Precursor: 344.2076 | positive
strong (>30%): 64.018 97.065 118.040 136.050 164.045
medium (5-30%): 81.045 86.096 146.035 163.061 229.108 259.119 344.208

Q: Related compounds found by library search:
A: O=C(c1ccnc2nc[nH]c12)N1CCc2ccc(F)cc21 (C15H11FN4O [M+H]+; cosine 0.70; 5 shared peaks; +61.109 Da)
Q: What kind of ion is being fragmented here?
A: [M+H]+
Q: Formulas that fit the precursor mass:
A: C14H30FNO7 (-0.9 ppm), C18H25N5O2 (-1.5 ppm), C10H27ClFN9O (-2.3 ppm), C15H31F2NO3S (+3.1 ppm), C11H30FN7S2 (+4.4 ppm); 16 CHNOPSFCl formulas within 5 ppm
Q: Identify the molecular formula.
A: C18H25N5O2
Q: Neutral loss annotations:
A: C5H11N (piperidine) to 259.119
Q: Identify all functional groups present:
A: amide; tertiary amine; pyridine; piperidine; imidazole
Q: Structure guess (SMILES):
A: C1CC(CNC(=O)c2ccc3[nH]cnc3n2)(N2CCCCC2)CCO1
Q: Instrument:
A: Orbitrap ID-X, MSn scans merged into one pseudo-MS2
Q: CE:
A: NCE 20/30/40/60 merged
